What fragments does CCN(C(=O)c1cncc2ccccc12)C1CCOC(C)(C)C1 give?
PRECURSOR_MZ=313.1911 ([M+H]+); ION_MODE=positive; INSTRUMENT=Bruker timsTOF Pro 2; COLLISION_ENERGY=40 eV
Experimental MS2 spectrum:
BEGIN PEAKS
(84.0812,8.1) [C5H10N+]
(128.0502,39.5) [C9H6N+]
(130.0657,24.6) [C9H8N+]
(156.0447,100.0) [C10H6NO+]
(158.0605,12.9) [C10H8NO+]
(173.0715,8.8) [C10H9N2O+]
(199.0871,3.9) [C12H11N2O+]
(201.1028,80.4) [C12H13N2O+]
END PEAKS
Collision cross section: 178.7
